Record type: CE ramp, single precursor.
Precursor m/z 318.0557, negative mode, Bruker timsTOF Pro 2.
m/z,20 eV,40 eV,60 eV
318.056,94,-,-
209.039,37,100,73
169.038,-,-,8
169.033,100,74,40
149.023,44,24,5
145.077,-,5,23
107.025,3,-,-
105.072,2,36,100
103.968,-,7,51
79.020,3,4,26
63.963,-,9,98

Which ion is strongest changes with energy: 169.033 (C8H9O2S-) at the low end, 105.072 (C8H9-) at the high end.
Adduct	[M-H]-
Fragments	169.033 C8H9O2S-; 105.072 C8H9-; 63.963 O2S-
Formula	C14H13N3O4S
Smiles	c1ccoc1-c1nnc(NS(=O)(=O)c2cc(C)ccc2C)o1
